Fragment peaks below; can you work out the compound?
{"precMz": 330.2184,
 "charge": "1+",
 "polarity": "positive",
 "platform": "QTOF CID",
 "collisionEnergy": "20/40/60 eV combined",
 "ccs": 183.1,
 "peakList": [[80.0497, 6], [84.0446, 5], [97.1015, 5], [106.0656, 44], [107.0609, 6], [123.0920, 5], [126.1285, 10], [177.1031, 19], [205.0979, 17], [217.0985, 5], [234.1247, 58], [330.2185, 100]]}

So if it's [M+H]+, the molecule itself is 330.2184 - 1.0073 = 329.2111 Da.
10 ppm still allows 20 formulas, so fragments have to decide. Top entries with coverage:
C12H27N9S +0.3 ppm, 87%
C19H27N3O2 +2.4 ppm, 100%
C9H25F2N9O2 +3.6 ppm, 64%
C14H28ClN7 +5.0 ppm, 95%
Record: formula C19H27N3O2; mass accuracy +2.4 ppm; RDBE 8; chosen by fragment support.
Product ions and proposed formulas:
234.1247 C12H16N3O2+, loss of C7H12
217.0985 C12H13N2O2+, loss of C7H15N
205.0979 C11H13N2O2+, loss of C8H15N
177.1031 C10H13N2O+, loss of C9H15NO
126.1285 C8H16N+, loss of C11H12N2O2
107.0609 C6H7N2+, loss of C13H21NO2
106.0656 C7H8N+, loss of C12H20N2O2
97.1015 C7H13+, loss of C12H15N3O2
80.0497 C5H6N+, loss of C14H22N2O2
Which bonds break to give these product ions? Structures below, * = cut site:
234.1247 *N1CC(C(=O)NC(C)c2ccncc2)CC1=O
217.0985 *CC(CC(*)=O)C(=O)NC(C)c1ccncc1
205.0979 *C(=O)CC(*)C(=O)NC(C)c1ccncc1
126.1285 *CN(*)C1CCC(C)CC1
It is 1-(4-methylcyclohexyl)-5-oxo-N-[1-(pyridin-4-yl)ethyl]pyrrolidine-3-carboxamide, C19H27N3O2; SMILES string CC1CCC(N2CC(C(=O)NC(C)c3ccncc3)CC2=O)CC1.
